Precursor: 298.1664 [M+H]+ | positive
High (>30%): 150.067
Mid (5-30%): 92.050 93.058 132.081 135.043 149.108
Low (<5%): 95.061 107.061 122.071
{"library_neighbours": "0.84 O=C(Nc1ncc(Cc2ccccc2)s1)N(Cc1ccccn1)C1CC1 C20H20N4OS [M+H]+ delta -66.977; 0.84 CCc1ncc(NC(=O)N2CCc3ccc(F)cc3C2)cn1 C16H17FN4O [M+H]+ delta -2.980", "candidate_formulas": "C16H19N5O (+0.5 ppm), C8H23N7O3S (+2.7 ppm), C14H24N3O2P (-5.0 ppm), C10H24ClN5O3 (+7.9 ppm), C12H25ClFN3O2 (-9.5 ppm); 19 CHNOPSFCl formulas within 10 ppm", "formula": "C16H19N5O", "fragments": "150.067 C7H8N3O+, 149.108 C9H13N2+, 135.043 C6H5N3O+, 93.058 C6H7N+, 92.050 C6H6N+", "smiles": "CCc1ncc(NC(=O)N(Cc2ccccn2)C2CC2)cn1", "name": "1-cyclopropyl-3-(2-ethylpyrimidin-5-yl)-1-[(pyridin-2-yl)methyl]urea", "instrument": "Bruker timsTOF Pro 2", "collision_energy": "40 eV"}
